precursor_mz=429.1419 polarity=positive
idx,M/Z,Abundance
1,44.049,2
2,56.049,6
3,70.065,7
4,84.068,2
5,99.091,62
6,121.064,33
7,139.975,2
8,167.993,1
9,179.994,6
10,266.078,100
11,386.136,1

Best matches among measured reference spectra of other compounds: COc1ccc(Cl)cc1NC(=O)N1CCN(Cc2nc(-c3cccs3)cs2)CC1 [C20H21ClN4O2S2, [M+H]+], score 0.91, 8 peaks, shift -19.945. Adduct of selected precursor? [M+H]+. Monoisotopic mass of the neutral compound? 428.1341. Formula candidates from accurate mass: C21H24N4O2S2 (+1.3 ppm), C14H25ClF4N2O6 (+2.1 ppm), C20H28O6S2 (+4.4 ppm); 117 CHNOPSFCl formulas within 5 ppm. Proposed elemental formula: C21H24N4O2S2. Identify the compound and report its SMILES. COc1ccc(CNC(=O)N2CCN(Cc3nc(-c4cccs4)cs3)CC2)cc1. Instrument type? Orbitrap ID-X. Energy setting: stepped or merged NCE 15/20/60.
